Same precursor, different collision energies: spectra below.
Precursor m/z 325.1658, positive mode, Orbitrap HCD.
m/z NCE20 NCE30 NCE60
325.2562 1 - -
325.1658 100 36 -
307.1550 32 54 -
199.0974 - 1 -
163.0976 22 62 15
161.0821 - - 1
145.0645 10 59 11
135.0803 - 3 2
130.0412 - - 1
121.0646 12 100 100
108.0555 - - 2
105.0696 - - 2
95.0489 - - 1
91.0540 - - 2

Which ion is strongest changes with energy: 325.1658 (C18H21N4O2+) at the low end, 121.0646 (C8H9O+) at the high end.
1. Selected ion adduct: [M+H]+
2. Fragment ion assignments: 307.1550 C18H19N4O+, 163.0976 C8H11N4+, 145.0645 C10H9O+, 121.0646 C8H9O+
3. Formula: C18H20N4O2
4. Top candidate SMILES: CCc1nc2c(NC(=O)CCc3ccc(OC)cc3)cccn2n1
5. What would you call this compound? N-{2-ETHYL-[1,2,4]TRIAZOLO[1,5-A]PYRIDIN-8-YL}-3-(4-METHOXYPHENYL)PROPANAMIDE
